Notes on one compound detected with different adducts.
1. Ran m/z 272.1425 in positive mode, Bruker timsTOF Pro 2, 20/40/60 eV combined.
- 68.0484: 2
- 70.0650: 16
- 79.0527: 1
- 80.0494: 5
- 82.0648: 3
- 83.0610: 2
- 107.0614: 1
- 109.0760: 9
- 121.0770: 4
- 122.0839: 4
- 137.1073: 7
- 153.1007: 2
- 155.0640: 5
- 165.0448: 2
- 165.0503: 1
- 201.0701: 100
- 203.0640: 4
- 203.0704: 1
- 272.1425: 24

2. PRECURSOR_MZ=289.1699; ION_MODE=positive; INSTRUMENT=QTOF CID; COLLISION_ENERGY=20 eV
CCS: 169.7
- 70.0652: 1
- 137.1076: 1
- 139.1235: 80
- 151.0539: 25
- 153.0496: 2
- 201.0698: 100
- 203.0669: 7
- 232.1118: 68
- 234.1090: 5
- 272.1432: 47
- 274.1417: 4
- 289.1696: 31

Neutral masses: 288.1618 from 272.1425 as [M+H-NH3]+, 288.1626 from 289.1699 as [M+H]+.
Which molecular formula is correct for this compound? C12H24N4O2S
Formula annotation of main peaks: from the [M+H]+ precursor, 272.1432 C12H22N3O2S+, 232.1118 C9H18N3O2S+, 201.0698 C8H13N2O2S+, 139.1235 C8H15N2+
Title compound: N-(1-aminopropan-2-yl)-3,5-diethyl-N,1-dimethyl-1H-pyrazole-4-sulfonamide
What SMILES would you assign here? n1c(CC)c(S(=O)(=O)N(C)C(C)CN)c(CC)n1C
